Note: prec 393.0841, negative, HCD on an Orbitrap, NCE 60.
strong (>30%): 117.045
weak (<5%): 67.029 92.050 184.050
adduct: [M-H]-
formula: C19H14N4O6
precursor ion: C19H13N4O6-
smiles: O=C(O)c1cc(Nc2ccccc2C(=O)O)nc(Nc2ccccc2C(=O)O)n1
